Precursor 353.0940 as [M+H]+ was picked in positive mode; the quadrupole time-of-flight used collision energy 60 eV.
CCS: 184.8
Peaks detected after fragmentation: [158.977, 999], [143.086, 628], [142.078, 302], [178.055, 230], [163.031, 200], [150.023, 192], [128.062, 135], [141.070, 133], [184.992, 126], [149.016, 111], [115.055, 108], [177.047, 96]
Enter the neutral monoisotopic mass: 352.0858. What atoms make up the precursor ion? C16H19Cl2N4O+. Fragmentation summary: 158.977 C7H5Cl2+, 143.086 C11H11+, 142.078 C11H10+. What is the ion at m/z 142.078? C11H10+. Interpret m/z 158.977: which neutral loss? C9H14N4O. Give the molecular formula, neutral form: C16H18Cl2N4O. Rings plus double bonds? 9. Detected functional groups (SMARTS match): amide; benzene ring; piperidine; aryl chloride. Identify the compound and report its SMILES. O=C(CCn1cncn1)N1CCC(c2c(Cl)cccc2Cl)CC1.
